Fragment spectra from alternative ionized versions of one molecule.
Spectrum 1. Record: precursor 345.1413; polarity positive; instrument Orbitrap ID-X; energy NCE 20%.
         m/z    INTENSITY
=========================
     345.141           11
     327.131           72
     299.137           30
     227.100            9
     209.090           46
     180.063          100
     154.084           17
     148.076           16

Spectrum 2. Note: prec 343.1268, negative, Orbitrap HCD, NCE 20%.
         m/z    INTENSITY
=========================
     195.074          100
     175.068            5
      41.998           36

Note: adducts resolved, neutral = 344.1340 from 345.1413 as [M+H]+, 344.1341 from 343.1268 as [M-H]-.
Q: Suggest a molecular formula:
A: C16H19F3N2O3
Q: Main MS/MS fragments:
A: from the [M-H]- precursor, 41.998 CNO-
Q: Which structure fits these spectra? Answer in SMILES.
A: C(CNC(=O)N1CCC(C(F)(F)F)CC1)(C(=O)O)c1ccccc1
